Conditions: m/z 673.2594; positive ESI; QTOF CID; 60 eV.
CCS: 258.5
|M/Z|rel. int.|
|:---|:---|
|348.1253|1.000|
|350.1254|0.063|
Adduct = [2M+Na]+
Formula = C16H23NO4S
Precursor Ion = C32H46N2NaO8S2+
